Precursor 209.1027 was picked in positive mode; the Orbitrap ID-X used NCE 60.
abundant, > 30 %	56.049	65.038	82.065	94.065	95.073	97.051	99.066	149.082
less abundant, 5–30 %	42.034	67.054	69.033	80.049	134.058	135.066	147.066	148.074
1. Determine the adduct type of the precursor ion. [M+H]+
2. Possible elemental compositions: C9H20OS2 (-0.6 ppm), C9H12N4O2 (-2.9 ppm), C8H16O6 (+3.5 ppm)
3. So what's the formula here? C9H12N4O2
4. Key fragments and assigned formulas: 99.066 C3H7N4+; 97.051 C3H5N4+; 82.065 C5H8N+; 65.038 C5H5+; 56.049 C3H6N+
5. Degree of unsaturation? 6
6. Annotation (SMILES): CC1=C(C(=O)O)C(C)n2ncnc2N1C
7. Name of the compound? 4,5,7-trimethyl-4H,7H-[1,2,4]triazolo[1,5-a]pyrimidine-6-carboxylic acid
